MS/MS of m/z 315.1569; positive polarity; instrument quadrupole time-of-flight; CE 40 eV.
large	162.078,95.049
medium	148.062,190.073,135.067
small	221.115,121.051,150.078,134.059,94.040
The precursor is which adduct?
[M+H]+
Molecular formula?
C15H18N6O2
Structural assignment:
Cc1occc1CN(C)C(=O)CN(C)c1ncnc2nc[nH]c12
